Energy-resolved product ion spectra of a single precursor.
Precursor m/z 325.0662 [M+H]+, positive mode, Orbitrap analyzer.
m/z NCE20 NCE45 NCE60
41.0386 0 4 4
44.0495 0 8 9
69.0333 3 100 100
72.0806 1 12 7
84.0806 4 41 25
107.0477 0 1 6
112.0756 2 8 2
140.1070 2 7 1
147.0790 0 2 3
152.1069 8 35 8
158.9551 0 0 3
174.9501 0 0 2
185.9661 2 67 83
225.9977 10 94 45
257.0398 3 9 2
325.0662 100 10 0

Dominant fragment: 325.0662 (C13H18BrN4O+) at low energy, 69.0333 (C4H5O+) at high energy.
FRAGMENTS: 225.9977 C8H9BrN3+, 185.9661 C5H5BrN3+, 152.1069 C9H14NO+, 84.0806 C5H10N+, 72.0806 C4H10N+, 69.0333 C4H5O+
FORMULA: C13H17BrN4O
SMILES: CN(CC1CN(c2ncc(Br)cn2)C1)C(=O)C1CC1
